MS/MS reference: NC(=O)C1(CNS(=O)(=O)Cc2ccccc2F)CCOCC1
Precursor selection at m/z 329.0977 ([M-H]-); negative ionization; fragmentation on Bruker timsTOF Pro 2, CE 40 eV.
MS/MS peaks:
64.971 13 HO2S-
91.982 28 CH2NO2S-
98.062 10 C5H8NO-
110.062 12
126.056 28 C6H8NO2-
128.072 100 C6H10NO2-
168.013 14 C7H6NO2S-
173.008 15 C7H6FO2S-
